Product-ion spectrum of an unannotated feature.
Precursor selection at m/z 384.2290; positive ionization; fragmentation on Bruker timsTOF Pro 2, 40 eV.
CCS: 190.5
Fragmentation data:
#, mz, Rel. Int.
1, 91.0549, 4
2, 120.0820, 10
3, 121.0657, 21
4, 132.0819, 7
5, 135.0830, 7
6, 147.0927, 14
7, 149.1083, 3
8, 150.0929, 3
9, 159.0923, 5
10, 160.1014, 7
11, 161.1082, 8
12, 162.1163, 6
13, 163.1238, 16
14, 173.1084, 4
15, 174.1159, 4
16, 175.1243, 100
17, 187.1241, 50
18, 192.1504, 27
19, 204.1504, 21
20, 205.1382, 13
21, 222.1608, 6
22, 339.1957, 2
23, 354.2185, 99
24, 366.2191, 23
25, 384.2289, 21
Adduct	[M+H]+
Precursor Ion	C22H30N3O3+
Fragments	366.2191 C22H28N3O2+; 354.2185 C21H28N3O2+; 192.1504 C11H18N3+; 187.1241 C12H15N2+; 175.1243 C11H15N2+
Neutral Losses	H2O (water) to 366.2191; CH2O (formaldehyde) to 354.2185
Formula	C22H29N3O3
Rdbe	10
Smiles	CCn1cnc2c1CCN(C(=O)CCc1ccccc1OC)C21CCOCC1
